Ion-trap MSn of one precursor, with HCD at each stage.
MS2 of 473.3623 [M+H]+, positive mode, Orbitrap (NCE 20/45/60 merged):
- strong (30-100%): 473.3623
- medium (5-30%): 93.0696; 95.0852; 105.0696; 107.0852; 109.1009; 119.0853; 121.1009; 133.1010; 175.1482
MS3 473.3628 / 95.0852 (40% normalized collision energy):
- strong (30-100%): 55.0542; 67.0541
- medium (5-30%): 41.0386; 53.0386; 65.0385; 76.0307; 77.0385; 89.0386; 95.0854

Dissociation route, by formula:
C30H49O4+, minus C23H38O4 gives C7H11+
Formula: C30H48O4
Class: Cucurbitacins
Smiles: C1CC2C(=CC(=O)C3C2(C)CCC2(C)C(C(C)C(O)C=CC(C)(C)O)CCC32C)C(C)(C)C1O
